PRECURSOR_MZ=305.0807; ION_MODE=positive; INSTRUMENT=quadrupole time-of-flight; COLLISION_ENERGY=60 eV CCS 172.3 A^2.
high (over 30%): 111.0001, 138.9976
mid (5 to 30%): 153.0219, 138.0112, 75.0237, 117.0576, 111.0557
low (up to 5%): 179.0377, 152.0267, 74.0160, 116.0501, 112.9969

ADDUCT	[M+H]+
FORMULA	C14H13ClN4O2
GROUPS	benzene ring, aryl chloride
SMILES	c1(-c2cccc(Cl)c2)nnc(CCCc2nc(C)no2)o1
